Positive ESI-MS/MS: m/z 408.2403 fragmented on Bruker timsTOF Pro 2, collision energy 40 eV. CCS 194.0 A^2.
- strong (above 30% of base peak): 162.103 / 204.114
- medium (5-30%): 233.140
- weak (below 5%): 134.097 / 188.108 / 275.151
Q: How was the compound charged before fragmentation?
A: [M+H]+
Q: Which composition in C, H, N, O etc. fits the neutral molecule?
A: C23H29N5O2
Q: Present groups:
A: amide, nitrile, benzene ring, pyrazole
Q: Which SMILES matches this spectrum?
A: C(CC(=O)N1CCCc2ccccc21)NC(=O)CCc1c(C)nn(CCC#N)c1C
